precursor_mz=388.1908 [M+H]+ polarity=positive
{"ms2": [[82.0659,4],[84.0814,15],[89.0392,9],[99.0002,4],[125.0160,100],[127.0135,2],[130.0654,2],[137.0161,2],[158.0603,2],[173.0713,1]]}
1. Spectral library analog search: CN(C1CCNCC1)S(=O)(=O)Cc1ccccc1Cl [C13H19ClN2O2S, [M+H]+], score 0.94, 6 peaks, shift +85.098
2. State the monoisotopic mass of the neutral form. 387.1826
3. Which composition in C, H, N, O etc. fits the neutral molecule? C20H26ClN5O
4. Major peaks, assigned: 125.0160 C7H6Cl+, 89.0392 C7H5+, 84.0814 C5H10N+, 82.0659 C5H8N+
5. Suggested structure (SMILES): O=C(c1cn(C2CCNCC2)nn1)N(Cc1ccccc1Cl)C1CCCC1
6. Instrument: Bruker timsTOF Pro 2
7. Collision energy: 60 eV
8. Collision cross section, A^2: 192.2
